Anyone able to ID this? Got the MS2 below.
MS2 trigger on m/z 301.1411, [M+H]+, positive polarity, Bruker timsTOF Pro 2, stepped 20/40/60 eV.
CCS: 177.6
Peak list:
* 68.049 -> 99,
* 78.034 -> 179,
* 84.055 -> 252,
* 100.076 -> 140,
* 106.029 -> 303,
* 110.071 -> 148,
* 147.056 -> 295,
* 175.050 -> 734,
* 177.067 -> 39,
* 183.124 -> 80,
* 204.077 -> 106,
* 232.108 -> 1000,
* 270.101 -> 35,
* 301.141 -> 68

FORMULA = C14H16N6O2
SMILES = Cc1cc(C(=O)NCCCn2cncn2)c2c(C)noc2n1
